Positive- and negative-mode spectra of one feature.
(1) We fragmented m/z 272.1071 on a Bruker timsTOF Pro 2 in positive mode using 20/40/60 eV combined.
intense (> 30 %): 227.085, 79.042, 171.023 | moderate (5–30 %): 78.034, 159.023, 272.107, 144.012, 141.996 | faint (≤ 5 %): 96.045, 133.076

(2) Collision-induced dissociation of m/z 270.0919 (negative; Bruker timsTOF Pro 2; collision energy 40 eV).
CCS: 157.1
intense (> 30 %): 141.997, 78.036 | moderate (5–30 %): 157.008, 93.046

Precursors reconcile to 271.0998 from 272.1071 as [M+H]+; 271.0992 from 270.0919 as [M-H]-.
Formula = C11H17N3O3S
Fragments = from the [M-H]- precursor, 157.008 C5H5N2O2S-; 141.997 C5H4NO2S-; 93.046 C5H5N2-; 78.036 C5H4N-
Smiles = CCC(C)C(NS(=O)(=O)c1cccnc1)C(N)=O
